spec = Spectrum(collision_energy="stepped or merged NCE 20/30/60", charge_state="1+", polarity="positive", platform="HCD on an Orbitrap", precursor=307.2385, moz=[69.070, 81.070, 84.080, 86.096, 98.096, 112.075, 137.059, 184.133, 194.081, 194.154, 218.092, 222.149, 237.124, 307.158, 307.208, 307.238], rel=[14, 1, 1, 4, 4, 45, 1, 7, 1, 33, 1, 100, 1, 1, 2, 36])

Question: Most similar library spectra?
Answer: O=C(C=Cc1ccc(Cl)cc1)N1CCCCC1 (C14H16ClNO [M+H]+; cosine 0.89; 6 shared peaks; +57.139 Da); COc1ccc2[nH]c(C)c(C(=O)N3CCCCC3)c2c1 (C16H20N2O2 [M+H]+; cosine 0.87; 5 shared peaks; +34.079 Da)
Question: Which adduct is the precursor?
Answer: [M+H]+
Question: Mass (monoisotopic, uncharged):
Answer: 306.2307
Question: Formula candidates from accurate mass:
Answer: C18H30N2O2 (+1.6 ppm), C15H31FN2O3 (-2.1 ppm), C17H35ClO2 (-4.4 ppm), C13H31ClN6 (+4.4 ppm); 6 CHNOPSFCl formulas within 5 ppm
Question: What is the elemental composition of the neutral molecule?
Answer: C18H30N2O2
Question: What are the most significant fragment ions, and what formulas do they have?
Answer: 222.149 C13H20NO2+, 194.154 C12H20NO+, 112.075 C6H10NO+
Question: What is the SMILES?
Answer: C1CC(C(=O)N2CCCCC2)CCC1C(=O)N1CCCCC1
